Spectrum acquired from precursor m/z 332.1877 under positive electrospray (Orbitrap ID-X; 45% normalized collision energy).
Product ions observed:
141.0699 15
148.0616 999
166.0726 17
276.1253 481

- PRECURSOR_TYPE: [M+H]+
- Neutral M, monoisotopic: 331.1797
- Calculated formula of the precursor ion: C20H22N5+
- Which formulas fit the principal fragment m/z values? 276.1253 C16H14N5+, 148.0616 C6H6N5+
- Which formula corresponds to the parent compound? C20H21N5
- Does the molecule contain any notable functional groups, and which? aniline nitrogen; benzene ring; pyrazole; pyrimidine
- Give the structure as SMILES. CC(C)(C)n1nc(Cc2cccc3ccccc23)c2c(N)ncnc21
